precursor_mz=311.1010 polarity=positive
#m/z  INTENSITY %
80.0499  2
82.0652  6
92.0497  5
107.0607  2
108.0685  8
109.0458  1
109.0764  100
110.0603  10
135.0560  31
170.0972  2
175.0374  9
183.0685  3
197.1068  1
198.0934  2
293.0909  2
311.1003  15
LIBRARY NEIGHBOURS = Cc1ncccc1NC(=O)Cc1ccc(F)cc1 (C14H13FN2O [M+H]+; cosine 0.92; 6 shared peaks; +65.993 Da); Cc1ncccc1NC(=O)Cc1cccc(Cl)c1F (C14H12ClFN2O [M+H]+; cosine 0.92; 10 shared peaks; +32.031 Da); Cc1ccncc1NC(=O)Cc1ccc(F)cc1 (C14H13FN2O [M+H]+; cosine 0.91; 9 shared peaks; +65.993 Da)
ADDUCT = [M+H]+
FORMULA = C15H13F3N2O2
FRAGMENTS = 175.0374 C8H6F3O+, 109.0764 C6H9N2+, 108.0685 C6H8N2+, 92.0497 C6H6N+
SMILES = Cc1ccncc1NC(=O)Cc1cccc(OC(F)(F)F)c1
INSTRUMENT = Bruker timsTOF Pro 2
COLLISION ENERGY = 40 eV
CCS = 167.1
